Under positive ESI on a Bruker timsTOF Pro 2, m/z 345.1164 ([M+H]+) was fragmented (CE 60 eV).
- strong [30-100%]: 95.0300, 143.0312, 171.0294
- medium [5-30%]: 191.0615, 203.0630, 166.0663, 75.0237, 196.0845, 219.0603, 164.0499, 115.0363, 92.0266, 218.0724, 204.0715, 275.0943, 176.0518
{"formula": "C17H14F2N4O2", "precursor_ion": "C17H15F2N4O2+", "name": "3-(difluoromethoxy)-N-[3-(1-methyl-1H-1,2,4-triazol-3-yl)phenyl]benzamide", "smiles": "Cn1cnc(-c2cccc(NC(=O)c3cccc(OC(F)F)c3)c2)n1"}
